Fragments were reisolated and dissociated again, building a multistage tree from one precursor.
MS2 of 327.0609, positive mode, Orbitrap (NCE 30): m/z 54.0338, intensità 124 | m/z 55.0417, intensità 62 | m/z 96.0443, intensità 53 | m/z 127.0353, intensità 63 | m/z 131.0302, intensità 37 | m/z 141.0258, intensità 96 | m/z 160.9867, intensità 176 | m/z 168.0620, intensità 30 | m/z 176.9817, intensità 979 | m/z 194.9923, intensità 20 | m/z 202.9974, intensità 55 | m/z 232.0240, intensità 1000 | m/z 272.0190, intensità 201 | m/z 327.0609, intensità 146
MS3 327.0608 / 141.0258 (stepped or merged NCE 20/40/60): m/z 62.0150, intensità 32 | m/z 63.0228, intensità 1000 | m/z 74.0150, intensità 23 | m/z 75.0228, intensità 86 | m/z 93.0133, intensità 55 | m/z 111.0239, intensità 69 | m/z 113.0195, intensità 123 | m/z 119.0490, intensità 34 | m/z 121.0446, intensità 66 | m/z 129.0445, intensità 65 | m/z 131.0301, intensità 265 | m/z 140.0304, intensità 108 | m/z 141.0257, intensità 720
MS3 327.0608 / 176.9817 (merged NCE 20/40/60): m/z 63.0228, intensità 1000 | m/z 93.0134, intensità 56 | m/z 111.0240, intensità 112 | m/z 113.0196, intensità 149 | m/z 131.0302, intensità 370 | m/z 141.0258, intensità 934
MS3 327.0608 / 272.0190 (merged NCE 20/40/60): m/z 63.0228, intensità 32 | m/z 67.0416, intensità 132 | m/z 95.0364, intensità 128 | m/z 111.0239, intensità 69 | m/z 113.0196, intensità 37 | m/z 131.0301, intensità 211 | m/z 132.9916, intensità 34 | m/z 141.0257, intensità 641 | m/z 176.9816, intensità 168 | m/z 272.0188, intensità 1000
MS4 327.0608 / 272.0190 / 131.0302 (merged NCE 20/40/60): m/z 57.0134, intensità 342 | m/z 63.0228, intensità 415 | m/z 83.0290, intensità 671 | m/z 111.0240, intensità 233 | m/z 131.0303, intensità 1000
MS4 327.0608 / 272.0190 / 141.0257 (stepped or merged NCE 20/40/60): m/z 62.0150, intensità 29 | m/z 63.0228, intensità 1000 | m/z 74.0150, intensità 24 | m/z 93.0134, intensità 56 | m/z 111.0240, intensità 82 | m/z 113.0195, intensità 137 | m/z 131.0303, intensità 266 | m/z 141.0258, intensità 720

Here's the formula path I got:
C14H13F2N2O3S+, minus C8H10N2O gives C6H3F2O2S+
Precursor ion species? [M+H]+. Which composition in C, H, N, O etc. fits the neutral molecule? C14H12F2N2O3S. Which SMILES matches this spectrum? O=S(=O)(c1cc(F)cc(F)c1)N1CC(Oc2ccncc2)C1.
